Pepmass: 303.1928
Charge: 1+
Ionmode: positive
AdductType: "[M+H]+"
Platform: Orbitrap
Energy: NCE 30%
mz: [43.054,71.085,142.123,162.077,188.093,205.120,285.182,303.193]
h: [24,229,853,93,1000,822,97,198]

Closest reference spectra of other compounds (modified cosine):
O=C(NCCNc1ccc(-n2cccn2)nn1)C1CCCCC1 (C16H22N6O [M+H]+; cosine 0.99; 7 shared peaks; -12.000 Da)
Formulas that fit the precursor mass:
C15H22N6O (0.0 ppm), C20H24F2 (+3.0 ppm), C12H23FN6O2 (-3.7 ppm), C14H26N2O5 (+4.5 ppm); 9 CHNOPSFCl formulas within 5 ppm
What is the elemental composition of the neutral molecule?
C15H22N6O
Determine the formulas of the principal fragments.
285.182 C15H21N6+; 205.120 C9H13N6+; 188.093 C9H10N5+; 162.077 C7H8N5+; 142.123 C8H16NO+; 71.085 C5H11+
Give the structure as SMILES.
CCC(CC)C(=O)NCCNc1ccc(-n2cccn2)nn1
